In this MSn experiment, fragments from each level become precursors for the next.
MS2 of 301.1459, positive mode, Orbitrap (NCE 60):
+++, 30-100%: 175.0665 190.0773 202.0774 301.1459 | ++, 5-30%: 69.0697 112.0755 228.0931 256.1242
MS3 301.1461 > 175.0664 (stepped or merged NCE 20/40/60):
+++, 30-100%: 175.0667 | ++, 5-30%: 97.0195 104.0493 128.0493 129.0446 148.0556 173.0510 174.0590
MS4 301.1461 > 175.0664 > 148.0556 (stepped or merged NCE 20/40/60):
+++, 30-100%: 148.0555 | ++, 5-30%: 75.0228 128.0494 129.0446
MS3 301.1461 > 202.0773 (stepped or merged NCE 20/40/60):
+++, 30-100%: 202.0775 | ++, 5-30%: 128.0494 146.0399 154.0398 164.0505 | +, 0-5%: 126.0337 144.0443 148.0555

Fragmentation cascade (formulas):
C16H18FN4O+ -(C6H10N2O)-> C10H8FN2+ -(CHN)-> C9H7FN+
C16H18FN4O+ -(C5H9NO)-> C11H9FN3+
- What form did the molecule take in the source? [M+H]+
- Formula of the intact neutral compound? C16H17FN4O
- Any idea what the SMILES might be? c1(-c2ncnc(NC(=O)C3CCNCC3)c2F)ccccc1
